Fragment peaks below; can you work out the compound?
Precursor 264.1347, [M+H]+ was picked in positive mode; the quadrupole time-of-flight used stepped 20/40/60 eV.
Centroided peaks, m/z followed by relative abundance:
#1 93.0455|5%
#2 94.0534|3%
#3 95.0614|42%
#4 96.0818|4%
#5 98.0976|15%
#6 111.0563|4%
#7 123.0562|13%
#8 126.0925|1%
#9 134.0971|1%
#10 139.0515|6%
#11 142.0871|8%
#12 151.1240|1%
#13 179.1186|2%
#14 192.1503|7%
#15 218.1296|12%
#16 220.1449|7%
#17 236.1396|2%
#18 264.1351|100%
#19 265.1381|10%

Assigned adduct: [M+H]+. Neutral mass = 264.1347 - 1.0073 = 263.1274 Da.
Against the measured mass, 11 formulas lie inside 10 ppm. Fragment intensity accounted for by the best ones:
C13H17N3O3 +1.6 ppm, 93%
C10H18FN3O4 -2.7 ppm, 78%
C11H22NO4P -4.6 ppm, 76%
C7H18N7O2P +5.6 ppm, 88%
The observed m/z 192.1503 matches C11H18N3+, which is contained in C13H17N3O3 and absent from C7H18N7O2P.
C13H17N3O3 was retained as the molecular formula: +1.6 ppm, RDBE 7, best fragment agreement.
Fragment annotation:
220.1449 C12H18N3O+, loss of carbon dioxide (CO2)
218.1296 C12H16N3O+, loss of formic acid (or H2O + CO) (CH2O2)
192.1503 C11H18N3+, loss of C2O3
142.0871 C7H12NO2+, loss of C6H6N2O
123.0562 C6H7N2O+, loss of C7H11NO2
98.0976 C6H12N+, loss of C7H6N2O3
95.0614 C5H7N2+, loss of C8H11NO3
Explained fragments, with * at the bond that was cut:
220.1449 *C1CCCCCN1C(=O)c1ccnc(C)n1
218.1296 *C1CCCCCN1C(=O)c1ccnc(C)n1
142.0871 *N1CCCCCC1C(=O)O
123.0562 *C(=O)c1ccnc(C)n1
The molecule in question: 1-(2-methylpyrimidine-4-carbonyl)azepane-2-carboxylic acid (C13H17N3O3), SMILES C1(C(=O)O)CCCCCN1C(=O)c1ccnc(C)n1.
